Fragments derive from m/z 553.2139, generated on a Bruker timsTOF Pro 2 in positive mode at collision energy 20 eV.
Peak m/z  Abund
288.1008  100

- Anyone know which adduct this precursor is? [2M+Na]+
- Neutral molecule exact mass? 265.1114
- Based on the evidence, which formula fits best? C14H16FNO3
- What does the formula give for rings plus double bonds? 7
